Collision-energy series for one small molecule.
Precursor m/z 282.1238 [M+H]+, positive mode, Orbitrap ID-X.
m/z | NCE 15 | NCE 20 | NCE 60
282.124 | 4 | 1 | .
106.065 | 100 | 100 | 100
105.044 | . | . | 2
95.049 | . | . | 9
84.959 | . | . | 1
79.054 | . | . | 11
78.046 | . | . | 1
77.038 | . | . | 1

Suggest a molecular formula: C16H15N3O2. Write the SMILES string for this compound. O=C1CN(C(=O)CNc2ccccc2)c2ccccc2N1. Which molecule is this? 4-{(phenylamino)acetyl}-3,4-dihydroquinoxalin-2(1h)-one.
